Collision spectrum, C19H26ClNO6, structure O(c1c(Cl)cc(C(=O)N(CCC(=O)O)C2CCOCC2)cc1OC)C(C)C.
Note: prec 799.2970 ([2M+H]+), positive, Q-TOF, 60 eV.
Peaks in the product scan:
strong (>30%): 185.0003
medium (5-30%): 227.0472
Ion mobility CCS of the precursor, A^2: 270.8
